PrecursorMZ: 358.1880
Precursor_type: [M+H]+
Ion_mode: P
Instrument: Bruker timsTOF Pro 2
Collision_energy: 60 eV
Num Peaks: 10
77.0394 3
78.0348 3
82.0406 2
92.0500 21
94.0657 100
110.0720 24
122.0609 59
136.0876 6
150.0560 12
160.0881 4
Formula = C18H23N5O3
Fragments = 150.0560 C8H8NO2+, 122.0609 C7H8NO+, 110.0720 C5H8N3+, 94.0657 C6H8N+, 92.0500 C6H6N+
Smiles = COC1CC(c2nc(C3CC3)n[nH]2)N(C(=O)Cn2ccc(C)cc2=O)C1
